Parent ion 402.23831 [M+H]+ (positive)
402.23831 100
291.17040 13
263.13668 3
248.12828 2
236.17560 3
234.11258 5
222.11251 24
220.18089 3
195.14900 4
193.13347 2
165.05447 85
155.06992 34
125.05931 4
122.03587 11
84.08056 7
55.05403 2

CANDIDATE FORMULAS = C14H35N5O6S (+0.6 ppm), C22H31N3O4 (-1.1 ppm), C16H32N7O3P (+1.5 ppm), C15H28FN9O3 (+2.8 ppm), C23H27N7 (-4.4 ppm); 29 CHNOPSFCl formulas within 5 ppm
FORMULA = C22H31N3O4
PRECURSOR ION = C22H32N3O4+
SMILES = COc1cc(OC)cc(C(=O)N2CCCN(C3CCN(CC4CC4)C3=O)CC2)c1
NAME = 1-(CYCLOPROPYLMETHYL)-3-[4-(3,5-DIMETHOXYBENZOYL)-1,4-DIAZEPAN-1-YL]PYRROLIDIN-2-ONE
INSTRUMENT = Orbitrap ID-X
COLLISION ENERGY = NCE 20/45/60 merged
